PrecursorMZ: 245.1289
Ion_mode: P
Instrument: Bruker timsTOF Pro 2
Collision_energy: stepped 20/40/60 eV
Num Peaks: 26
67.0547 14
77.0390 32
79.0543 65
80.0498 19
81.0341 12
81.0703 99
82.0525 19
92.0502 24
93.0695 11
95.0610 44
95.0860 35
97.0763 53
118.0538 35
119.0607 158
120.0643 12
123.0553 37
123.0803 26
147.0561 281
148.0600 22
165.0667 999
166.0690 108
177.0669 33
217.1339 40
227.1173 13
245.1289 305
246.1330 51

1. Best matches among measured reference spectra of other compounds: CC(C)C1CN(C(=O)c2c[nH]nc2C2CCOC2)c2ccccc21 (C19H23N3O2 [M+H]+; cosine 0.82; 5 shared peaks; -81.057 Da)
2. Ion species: [M+H-CH3OH]+
3. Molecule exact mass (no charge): 276.1474
4. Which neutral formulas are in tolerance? C15H20N2O3 (+1.6 ppm), C12H21FN2O4 (-2.5 ppm), C10H21ClN6O (+4.7 ppm), C8H17FN8O2 (+7.2 ppm), C13H17FN6 (-7.4 ppm); 13 CHNOPSFCl formulas within 10 ppm
5. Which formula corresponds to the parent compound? C15H20N2O3
6. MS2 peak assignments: 165.0667 C8H9N2O2+, 147.0561 C8H7N2O+, 119.0607 C7H7N2+, 81.0703 C6H9+, 79.0543 C6H7+
7. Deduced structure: N(C(=O)C1C2CCCCC21)c1cc(C)[nH]c1C(=O)OC
